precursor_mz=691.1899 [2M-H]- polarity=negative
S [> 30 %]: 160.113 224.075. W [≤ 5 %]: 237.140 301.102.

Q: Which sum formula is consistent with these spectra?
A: C17H18N2O4S
Q: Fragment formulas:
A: 224.075 C11H14NO2S-, 160.113 C11H14N-
Q: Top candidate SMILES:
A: CC(C)C1CN(S(=O)(=O)c2cc(C(=O)O)ccn2)c2ccccc21
Q: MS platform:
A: Bruker timsTOF Pro 2
Q: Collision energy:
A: 60 eV
Q: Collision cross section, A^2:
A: 247.2
